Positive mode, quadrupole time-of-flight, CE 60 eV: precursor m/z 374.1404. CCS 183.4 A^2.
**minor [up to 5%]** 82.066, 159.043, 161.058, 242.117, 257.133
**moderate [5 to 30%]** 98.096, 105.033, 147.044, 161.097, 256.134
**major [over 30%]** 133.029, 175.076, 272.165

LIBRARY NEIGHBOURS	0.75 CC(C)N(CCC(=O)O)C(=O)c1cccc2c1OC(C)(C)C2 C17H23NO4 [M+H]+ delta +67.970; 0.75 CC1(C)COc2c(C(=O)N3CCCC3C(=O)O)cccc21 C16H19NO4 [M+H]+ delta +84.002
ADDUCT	[M+Na]+
FORMULA	C18H25NO4S
PRECURSOR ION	C18H25NNaO4S+
FRAGMENTS	272.165 C17H22NO2+, 175.076 C11H11O2+, 105.033 C7H5O+
RDBE	7
SMILES	CC1(C)COc2c(C(=O)N3CCCCC3CS(C)(=O)=O)cccc21
